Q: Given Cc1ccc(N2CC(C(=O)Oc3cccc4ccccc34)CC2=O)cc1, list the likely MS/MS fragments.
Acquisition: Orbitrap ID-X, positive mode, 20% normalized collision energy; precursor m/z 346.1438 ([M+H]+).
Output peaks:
mz=120.0806 int=38 <C8H10N+>, mz=145.0646 int=13 <C10H9O+>, mz=174.0913 int=57 <C11H12NO+>, mz=202.0863 int=28 <C12H12NO2+>, mz=220.0970 int=7 <C12H14NO3+>, mz=346.1439 int=100 <C22H20NO3+>
